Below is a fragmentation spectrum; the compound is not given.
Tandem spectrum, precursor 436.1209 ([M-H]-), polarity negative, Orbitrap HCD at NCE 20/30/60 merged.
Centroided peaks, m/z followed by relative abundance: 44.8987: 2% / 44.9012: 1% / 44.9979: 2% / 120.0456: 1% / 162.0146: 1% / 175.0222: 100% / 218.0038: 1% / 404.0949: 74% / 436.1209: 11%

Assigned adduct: [M-H]-. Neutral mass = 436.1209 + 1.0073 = 437.1282 Da.
Candidates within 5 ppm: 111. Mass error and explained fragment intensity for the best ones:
C15H23N3O12 0.0 ppm, 98%
C17H20FN7O4S +0.1 ppm, 98%
C11H19F4N7O7 -0.1 ppm, 98%
C24H23NO5S -3.5 ppm, 98%
Both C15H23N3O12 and C24H23NO5S rationalize the MS/MS pattern to the same extent, and the correct formula is C24H23NO5S (-3.5 ppm, RDBE 14).
So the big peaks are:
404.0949 C23H18NO4S-, loss of methanol (CH4O)
175.0222 C10H7OS-, loss of C14H15NO4
Proposed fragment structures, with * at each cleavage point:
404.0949 *C(Cc1ccc(OCCc2nc(-c3ccccc3)oc2C)c2ccsc12)C(=O)O
The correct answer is Aleglitazar, C24H23NO5S, SMILES COC(Cc1ccc(OCCc2nc(-c3ccccc3)oc2C)c2ccsc12)C(=O)O.
